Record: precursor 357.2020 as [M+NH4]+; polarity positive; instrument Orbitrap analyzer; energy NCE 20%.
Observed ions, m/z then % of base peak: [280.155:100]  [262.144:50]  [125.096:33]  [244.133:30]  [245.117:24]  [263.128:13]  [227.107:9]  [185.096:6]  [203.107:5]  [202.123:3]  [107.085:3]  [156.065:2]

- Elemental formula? C17H25NO6
- What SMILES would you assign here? CC(=O)OC1(C)CC(C)C(=O)C(C(O)CC2CC(=O)NC(=O)C2)C1
- Give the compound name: Acetoxycycloheximide
